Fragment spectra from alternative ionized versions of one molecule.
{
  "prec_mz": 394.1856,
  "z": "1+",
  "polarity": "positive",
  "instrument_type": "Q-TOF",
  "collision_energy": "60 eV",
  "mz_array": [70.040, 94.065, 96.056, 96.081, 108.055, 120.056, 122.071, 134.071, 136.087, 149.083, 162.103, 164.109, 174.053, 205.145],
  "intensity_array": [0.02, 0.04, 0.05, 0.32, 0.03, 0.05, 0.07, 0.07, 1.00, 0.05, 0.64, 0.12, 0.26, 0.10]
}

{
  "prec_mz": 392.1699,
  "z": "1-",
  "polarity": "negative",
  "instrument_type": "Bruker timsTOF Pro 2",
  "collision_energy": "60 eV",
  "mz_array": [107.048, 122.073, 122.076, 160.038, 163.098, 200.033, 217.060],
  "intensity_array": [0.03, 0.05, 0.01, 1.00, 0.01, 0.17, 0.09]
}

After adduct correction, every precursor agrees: 393.1783 from 394.1856 as [M+H]+, 393.1772 from 392.1699 as [M-H]-.
{"formula": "C19H22F3N5O", "fragments": "from the [M-H]- precursor, 217.060 C9H8F3N2O-; 200.033 C9H5F3NO-; 160.038 C7H5F3N-; 122.073 C6H8N3-", "smiles": "O=C(CN1CCCC(c2nncn2C2CC2)C1)Nc1cccc(C(F)(F)F)c1"}
